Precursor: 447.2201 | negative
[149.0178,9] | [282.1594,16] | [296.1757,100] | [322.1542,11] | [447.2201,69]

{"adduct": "[M-H]-", "neutral_mass": "448.2275", "candidate_formulas": "C26H29FN4O2 (-0.2 ppm), C17H37FN2O8S (+4.3 ppm), C18H33F5N4OS (-4.8 ppm); 72 CHNOPSFCl formulas within 5 ppm", "formula": "C26H29FN4O2", "smiles": "CC(C)c1nc2c(c(=O)n1CC(=O)NCc1ccc(F)cc1)CCN(Cc1ccccc1)C2", "instrument": "Orbitrap ID-X", "collision_energy": "NCE 20"}
